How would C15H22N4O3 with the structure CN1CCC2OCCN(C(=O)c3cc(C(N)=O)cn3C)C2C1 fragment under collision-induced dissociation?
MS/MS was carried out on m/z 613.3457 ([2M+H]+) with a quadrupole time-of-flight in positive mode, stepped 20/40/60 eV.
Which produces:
96.079 -> 2 [C6H10N+];
151.050 -> 7 [C7H7N2O2+];
183.116 -> 4;
307.177 -> 100 [C15H23N4O3+]
CCS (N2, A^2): 241.3
